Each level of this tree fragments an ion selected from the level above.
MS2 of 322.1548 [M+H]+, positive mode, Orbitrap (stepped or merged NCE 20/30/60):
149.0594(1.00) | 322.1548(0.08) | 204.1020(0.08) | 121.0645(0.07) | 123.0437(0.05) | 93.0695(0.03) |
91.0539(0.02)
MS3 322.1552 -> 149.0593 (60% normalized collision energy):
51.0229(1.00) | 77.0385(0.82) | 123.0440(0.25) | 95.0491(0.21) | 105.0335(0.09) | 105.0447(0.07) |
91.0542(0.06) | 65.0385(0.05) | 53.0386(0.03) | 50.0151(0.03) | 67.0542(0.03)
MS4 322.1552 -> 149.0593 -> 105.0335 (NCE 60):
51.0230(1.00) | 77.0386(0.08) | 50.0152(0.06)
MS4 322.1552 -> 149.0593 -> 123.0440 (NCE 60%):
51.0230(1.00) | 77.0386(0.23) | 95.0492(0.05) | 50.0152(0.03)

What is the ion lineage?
C19H20N3O2+ -(C10H11N3)-> C9H9O2+ -(C2H4O)-> C7H5O+
C19H20N3O2+ -(C10H11N3)-> C9H9O2+ -(C2H2)-> C7H7O2+
1. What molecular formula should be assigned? C19H19N3O2
2. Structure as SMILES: c1ccc2c(c1)ncn2C1CN(Cc2ccc3c(c2)OCCO3)C1
